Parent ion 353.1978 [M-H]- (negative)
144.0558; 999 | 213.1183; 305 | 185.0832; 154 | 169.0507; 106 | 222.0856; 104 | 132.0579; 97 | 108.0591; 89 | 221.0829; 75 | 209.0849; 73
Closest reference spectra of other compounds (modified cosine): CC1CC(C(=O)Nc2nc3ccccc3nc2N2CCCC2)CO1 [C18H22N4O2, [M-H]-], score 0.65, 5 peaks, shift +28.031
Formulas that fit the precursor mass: C20H26N4O2 (-1.4 ppm), C12H28ClFN8O (-2.2 ppm), C19H30O6 (+2.4 ppm), C8H23F5N10 (+6.6 ppm); 38 CHNOPSFCl formulas within 10 ppm
Which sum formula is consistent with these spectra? C20H26N4O2
Annotate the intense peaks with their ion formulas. 221.0829 C13H9N4-; 209.0849 C12H9N4-; 185.0832 C10H9N4-; 169.0507 C9H5N4-; 144.0558 C8H6N3-
SMILES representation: O=C(CCC1CCOCC1)Nc1nc2ccccc2nc1N1CCCC1
Instrument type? Bruker timsTOF Pro 2
CE: 60 eV
CCS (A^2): 192.8
